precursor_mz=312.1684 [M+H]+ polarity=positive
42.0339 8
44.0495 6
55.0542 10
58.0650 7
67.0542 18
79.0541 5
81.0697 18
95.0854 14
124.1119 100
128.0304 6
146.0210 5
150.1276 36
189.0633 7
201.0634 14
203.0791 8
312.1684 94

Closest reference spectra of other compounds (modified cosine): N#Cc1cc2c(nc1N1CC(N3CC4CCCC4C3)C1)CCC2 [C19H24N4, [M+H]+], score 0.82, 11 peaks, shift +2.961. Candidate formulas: C12H26ClN3O4 (-0.2 ppm), C11H26N3O5P (+0.4 ppm), C16H20F3N3 (+0.6 ppm); 10 CHNOPSFCl formulas within 5 ppm. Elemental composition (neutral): C16H20F3N3. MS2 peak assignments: 203.0791 C9H10F3N2+, 201.0634 C9H8F3N2+, 150.1276 C10H16N+, 124.1119 C8H14N+, 95.0854 C7H11+, 81.0697 C6H9+, 67.0542 C5H7+, 55.0542 C4H7+. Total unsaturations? 7. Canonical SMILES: FC(F)(F)c1cccnc1N1CC(N2CC3CCCC3C2)C1. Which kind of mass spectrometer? Orbitrap ID-X, MSn scans merged into one pseudo-MS2. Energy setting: stepped or merged NCE 20/40/45/60.
